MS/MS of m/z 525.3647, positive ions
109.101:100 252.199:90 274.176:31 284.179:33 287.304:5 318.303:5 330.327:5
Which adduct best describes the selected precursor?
[2M+Na]+
Determine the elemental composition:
C15H25NO2
Which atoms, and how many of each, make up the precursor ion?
C30H50N2NaO4+
Ring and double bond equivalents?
4
Inferred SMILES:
O=C(NC1CCCOCC1)C1CC2CCC1CC2
Instrument:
Bruker timsTOF Pro 2
Which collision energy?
60 eV
CCS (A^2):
231.3
